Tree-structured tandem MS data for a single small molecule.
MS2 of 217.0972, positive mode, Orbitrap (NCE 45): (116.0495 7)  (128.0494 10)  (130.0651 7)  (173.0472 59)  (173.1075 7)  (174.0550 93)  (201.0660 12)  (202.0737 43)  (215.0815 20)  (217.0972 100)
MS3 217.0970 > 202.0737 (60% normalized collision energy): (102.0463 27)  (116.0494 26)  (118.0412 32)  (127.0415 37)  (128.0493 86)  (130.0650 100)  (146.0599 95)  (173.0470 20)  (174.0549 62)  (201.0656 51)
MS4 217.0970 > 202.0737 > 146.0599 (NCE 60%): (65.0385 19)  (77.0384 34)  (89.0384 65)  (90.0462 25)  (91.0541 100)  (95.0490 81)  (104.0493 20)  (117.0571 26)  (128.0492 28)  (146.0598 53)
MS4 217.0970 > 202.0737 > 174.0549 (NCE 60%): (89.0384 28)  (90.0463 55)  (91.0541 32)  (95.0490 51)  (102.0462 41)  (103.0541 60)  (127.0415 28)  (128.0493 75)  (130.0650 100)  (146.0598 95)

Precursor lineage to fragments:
C12H13N2O2+ -(CH3)-> C11H10N2O2+ -(C2H2NO)-> C9H8NO+
C12H13N2O2+ -(CH3)-> C11H10N2O2+ -(CH2N)-> C10H8NO2+
Identify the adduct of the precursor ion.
[M+H]+
Proposed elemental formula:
C12H12N2O2
What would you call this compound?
2-(dimethylamino)quinoline-4-carboxylic acid
Structure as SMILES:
CN(C)c1cc(C(=O)O)c2ccccc2n1
